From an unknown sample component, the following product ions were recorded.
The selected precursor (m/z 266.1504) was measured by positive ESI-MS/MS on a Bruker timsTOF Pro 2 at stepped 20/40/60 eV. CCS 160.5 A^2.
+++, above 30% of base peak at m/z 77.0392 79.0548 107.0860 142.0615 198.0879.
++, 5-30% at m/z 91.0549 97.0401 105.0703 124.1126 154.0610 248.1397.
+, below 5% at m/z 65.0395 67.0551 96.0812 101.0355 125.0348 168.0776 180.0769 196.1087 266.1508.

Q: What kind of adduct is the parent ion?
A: [M+H]+
Q: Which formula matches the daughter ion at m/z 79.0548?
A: C6H7+
Q: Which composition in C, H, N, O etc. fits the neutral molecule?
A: C13H19N3O3
Q: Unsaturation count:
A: 6
Q: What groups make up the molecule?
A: amide, alcohol, piperidine
Q: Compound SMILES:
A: C1CC(O)CC2(CCC2)N1C(=O)Cc1nonc1C
